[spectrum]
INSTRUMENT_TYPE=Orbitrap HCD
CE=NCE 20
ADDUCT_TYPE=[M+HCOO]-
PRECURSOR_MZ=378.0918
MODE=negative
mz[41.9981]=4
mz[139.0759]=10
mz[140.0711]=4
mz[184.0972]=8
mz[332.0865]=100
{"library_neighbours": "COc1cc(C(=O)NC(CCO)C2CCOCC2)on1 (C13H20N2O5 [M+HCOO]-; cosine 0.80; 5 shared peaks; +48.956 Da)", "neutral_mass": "333.0943", "formula": "C15H18ClF2NO3", "neutral_losses": "CH2O2 (formic acid from the adduct) to 332.0865", "smiles": "O=C(NC(CCO)C1CCOCC1)c1cc(F)c(F)cc1Cl"}
